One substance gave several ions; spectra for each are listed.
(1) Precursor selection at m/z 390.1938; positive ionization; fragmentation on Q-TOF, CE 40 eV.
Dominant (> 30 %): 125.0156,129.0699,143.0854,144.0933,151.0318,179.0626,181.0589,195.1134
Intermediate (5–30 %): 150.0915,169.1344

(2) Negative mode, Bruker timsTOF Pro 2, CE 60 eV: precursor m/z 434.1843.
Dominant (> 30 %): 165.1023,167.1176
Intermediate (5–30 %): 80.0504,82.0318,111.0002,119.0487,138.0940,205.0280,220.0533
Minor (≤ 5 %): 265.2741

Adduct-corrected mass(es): 389.1865 from 390.1938 as [M+H]+, 389.1861 from 434.1843 as [M+HCOO]-.
Formula: C21H28ClN3O2
Fragments: from the [M+H]+ precursor, 195.1134 C10H15N2O2+, 179.0626 C11H12Cl+, 151.0318 C9H8Cl+, 144.0933 C11H12+, 143.0854 C11H11+
Smiles: CC1CC1C(NC(=O)N1CCCCC1C1CNC(=O)C1)c1ccc(Cl)cc1
Name: N-[(4-chlorophenyl)(2-methylcyclopropyl)methyl]-2-(5-oxopyrrolidin-3-yl)piperidine-1-carboxamide
